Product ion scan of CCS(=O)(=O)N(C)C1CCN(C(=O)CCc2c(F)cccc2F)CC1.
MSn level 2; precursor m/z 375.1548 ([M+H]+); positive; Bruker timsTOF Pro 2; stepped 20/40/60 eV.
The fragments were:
82.065/2.2[C5H8N+] 84.081/100.0[C5H10N+] 101.039/7.4[C8H5+] 121.045/9.6[C8H6F+] 127.036/7.1[C7H5F2+]
141.052/34.8[C8H7F2+] 207.117/10.7 252.120/46.4[C14H16F2NO+] 375.155/53.6[C17H25F2N2O3S+]
CCS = 180.3
